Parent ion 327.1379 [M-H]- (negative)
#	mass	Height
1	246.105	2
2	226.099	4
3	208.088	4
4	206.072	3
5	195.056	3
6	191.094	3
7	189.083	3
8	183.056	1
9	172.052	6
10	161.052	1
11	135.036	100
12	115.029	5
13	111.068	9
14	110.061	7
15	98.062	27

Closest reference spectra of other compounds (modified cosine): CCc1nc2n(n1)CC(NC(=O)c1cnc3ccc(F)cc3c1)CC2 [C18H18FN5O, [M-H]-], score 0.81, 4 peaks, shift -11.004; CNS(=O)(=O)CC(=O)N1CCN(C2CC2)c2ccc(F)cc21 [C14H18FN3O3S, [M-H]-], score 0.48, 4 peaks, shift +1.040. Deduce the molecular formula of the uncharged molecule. C16H17FN6O. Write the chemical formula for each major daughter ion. 226.099 C13H12N3O-, 208.088 C13H10N3-, 189.083 C11H10FN2-, 135.036 C7H4FN2-, 115.029 C7H3N2-, 111.068 C4H7N4-, 110.061 C6H8NO-, 98.062 C5H8NO-. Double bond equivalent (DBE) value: 11. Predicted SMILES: CN(Cc1nnc[nH]1)C(=O)C1CCN(c2ccc(C#N)cc2F)C1. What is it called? 1-(4-cyano-2-fluorophenyl)-N-methyl-N-[(4H-1,2,4-triazol-3-yl)methyl]pyrrolidine-3-carboxamide. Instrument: Bruker timsTOF Pro 2. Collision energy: 40 eV. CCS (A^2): 177.7.
